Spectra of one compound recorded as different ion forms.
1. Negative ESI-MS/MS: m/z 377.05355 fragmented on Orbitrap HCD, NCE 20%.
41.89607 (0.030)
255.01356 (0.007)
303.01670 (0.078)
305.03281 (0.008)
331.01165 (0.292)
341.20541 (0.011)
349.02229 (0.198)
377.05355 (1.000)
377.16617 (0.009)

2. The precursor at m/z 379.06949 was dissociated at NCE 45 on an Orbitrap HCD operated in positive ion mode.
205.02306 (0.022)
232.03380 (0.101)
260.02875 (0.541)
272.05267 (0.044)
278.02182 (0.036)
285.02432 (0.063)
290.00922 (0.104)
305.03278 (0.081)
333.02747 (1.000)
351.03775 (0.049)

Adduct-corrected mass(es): 378.0608 from 377.05355 as [M-H]-; 378.0622 from 379.06949 as [M+H]+.
Which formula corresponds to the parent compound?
C16H15FN4O2S2
Major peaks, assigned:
from the [M-H]- precursor, 349.02229 C14H10FN4O2S2-; 331.01165 C14H8FN4OS2-; 303.01670 C13H8FN4S2-
What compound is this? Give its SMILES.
CCOC(=O)c1sc2nc(SC)nc(Nc3ccc(F)cc3)c2c1N
